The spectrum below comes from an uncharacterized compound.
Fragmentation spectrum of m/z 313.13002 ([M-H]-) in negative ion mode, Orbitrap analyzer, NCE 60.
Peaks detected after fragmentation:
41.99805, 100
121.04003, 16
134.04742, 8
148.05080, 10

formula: C16H18N4O3
smiles: Cn1cc(C2CC(C(=O)O)CN(C(=O)c3ccncc3)C2)cn1
